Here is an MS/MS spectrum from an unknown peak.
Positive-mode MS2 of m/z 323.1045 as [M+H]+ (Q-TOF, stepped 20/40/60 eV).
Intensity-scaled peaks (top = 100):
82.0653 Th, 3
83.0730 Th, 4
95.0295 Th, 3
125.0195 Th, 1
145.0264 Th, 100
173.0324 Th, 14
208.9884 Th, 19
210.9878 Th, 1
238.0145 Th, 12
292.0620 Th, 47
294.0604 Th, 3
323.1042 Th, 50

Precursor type [M+H]+; M(neutral) = 323.1045 - 1.0073 = 322.0972 Da.
Formula: C13H17F3N2O2S, +2.9 ppm, RDBE 5 (one of 70 candidates at 10 ppm).
Fragments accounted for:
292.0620 C12H13F3NO2S+, loss of methylamine (CH5N)
238.0145 C8H7F3NO2S+, loss of C5H11N
208.9884 C7H4F3O2S+, loss of C6H14N2
145.0264 C7H4F3+, loss of C6H14N2O2S
83.0730 C5H9N+, loss of C8H9F3NO2S
82.0653 C5H8N+, loss of C8H10F3NO2S
Give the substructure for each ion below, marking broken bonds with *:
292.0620 *C1CCCN(S(=O)(=O)c2cccc(C(F)(F)F)c2)C1
208.9884 *S(=O)(=O)c1cccc(C(F)(F)F)c1
145.0264 *c1cccc(C(F)(F)F)c1
83.0730 *C1CCCN(*)C1
Which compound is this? N-methyl-1-[3-(trifluoromethyl)benzenesulfonyl]piperidin-3-amine, C13H17F3N2O2S, SMILES FC(F)(F)c1cccc(S(=O)(=O)N2CCCC(NC)C2)c1.
